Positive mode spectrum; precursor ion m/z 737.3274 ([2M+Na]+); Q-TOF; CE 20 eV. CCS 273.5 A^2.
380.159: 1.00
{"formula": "C19H23N3O4", "fragments": "380.159 C19H23N3NaO4+"}
